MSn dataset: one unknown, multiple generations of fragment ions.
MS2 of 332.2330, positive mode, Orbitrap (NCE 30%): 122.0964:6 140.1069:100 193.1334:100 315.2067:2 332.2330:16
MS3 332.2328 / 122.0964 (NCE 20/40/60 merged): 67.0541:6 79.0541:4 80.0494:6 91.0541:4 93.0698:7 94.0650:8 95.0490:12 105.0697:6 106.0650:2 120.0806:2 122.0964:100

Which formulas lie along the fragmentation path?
C19H30N3O2+, minus C11H18N2O2 gives C8H12N+
{"adduct": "[M+H]+", "formula": "C19H29N3O2", "smiles": "COc1cccc(N2CCN(C(=O)CCC3CCNCC3)CC2)c1"}
